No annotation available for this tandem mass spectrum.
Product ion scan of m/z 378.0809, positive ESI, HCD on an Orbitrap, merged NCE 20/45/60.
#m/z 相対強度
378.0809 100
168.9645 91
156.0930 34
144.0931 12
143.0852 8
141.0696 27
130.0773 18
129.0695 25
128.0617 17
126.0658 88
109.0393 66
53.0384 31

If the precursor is [M+H]+, then M = 378.0809 - 1.0073 = 377.0736 Da.
The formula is C17H20BrN3O2 (-0.7 ppm, RDBE 9).
Consistent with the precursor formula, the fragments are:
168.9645 C7H6Br+, loss of C10H15N3O2
156.0930 C12H12+, loss of C5H9BrN3O2
144.0931 C11H12+, loss of C6H9BrN3O2
141.0696 C11H9+, loss of C6H12BrN3O2
130.0773 C10H10+, loss of C7H11BrN3O2
129.0695 C10H9+, loss of C7H12BrN3O2
126.0658 C5H8N3O+, loss of C12H13BrO
109.0393 C5H5N2O+, loss of C12H16BrNO
53.0384 C4H5+, loss of C13H16BrN3O2
Candidate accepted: Brc1cccc(C2(CNc3nnc(C4CC4)o3)CCOCC2)c1, C17H20BrN3O2.
